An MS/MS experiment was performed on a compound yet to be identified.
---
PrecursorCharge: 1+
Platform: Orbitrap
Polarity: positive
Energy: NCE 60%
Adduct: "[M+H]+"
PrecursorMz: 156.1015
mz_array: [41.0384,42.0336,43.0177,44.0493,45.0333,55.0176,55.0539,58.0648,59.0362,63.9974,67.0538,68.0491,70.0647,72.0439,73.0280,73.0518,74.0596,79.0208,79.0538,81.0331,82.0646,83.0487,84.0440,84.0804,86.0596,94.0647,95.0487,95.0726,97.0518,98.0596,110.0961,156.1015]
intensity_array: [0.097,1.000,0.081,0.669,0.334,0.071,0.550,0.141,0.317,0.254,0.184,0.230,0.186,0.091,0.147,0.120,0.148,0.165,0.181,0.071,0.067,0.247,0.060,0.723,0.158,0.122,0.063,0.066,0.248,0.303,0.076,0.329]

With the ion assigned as [M+H]+, the free molecule has mass 156.1015 - 1.0073 = 155.0942.
Formula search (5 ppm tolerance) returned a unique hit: C8H13NO2 [-2.6 ppm; RDBE 3].
Formulas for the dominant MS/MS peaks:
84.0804 C5H10N+, loss of C3H4O2; tetrahydropyridinium (piperidine type)
55.0539 C4H7+, loss of C4H7NO2
45.0333 C2H5O+, loss of C6H9NO
44.0493 C2H6N+, loss of C6H8O2
42.0336 C2H4N+, loss of C6H10O2
Which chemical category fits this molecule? Morpholines
Identified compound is Scopine; C8H13NO2; CN1C2CC(O)CC1C1OC12
